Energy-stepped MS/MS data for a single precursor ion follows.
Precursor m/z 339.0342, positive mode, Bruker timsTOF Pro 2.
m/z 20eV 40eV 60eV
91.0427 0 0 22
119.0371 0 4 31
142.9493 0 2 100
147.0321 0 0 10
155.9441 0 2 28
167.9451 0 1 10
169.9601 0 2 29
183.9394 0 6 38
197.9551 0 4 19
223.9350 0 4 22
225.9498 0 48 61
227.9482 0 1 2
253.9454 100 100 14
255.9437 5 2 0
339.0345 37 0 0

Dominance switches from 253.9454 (C9H5BrNO3+) to 142.9493 (C5H4Br+) across the collision energy range.
Adduct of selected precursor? [M+H]+. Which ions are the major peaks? 253.9454 C9H5BrNO3+, 225.9498 C8H5BrNO2+, 223.9350 C8H3BrNO2+, 197.9551 C7H5BrNO+, 183.9394 C6H3BrNO+, 169.9601 C6H5BrN+, 167.9451 C6H3BrN+, 155.9441 C5H3BrN+. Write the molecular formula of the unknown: C14H15BrN2O3. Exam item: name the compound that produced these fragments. 6-bromo-N-methyl-N-(2-methylprop-2-en-1-yl)-3-oxo-3,4-dihydro-2H-1,4-benzoxazine-7-carboxamide. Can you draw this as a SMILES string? C=C(C)CN(C)C(=O)c1cc2c(cc1Br)NC(=O)CO2.
